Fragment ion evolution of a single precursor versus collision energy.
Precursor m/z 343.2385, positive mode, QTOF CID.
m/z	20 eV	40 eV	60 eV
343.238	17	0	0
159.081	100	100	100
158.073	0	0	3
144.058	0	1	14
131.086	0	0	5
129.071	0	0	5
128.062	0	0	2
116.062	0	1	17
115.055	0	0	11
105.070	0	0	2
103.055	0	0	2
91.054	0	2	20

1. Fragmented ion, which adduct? [M+H]+
2. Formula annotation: C21H30N2O2
3. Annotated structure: Cc1cc2cc(CNC3CCN(CC4CCOC4)CC3)oc2cc1C
